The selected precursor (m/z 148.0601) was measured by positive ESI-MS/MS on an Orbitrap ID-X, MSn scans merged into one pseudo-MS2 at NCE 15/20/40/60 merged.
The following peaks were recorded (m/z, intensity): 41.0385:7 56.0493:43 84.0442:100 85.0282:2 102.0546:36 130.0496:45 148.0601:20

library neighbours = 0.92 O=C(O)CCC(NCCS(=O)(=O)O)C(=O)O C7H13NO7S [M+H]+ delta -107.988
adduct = [M+H]+
candidate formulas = C5H9NO4 (-2.3 ppm)
formula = C5H9NO4
smiles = NC(CCC(=O)O)C(=O)O
name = L-glutamic acid
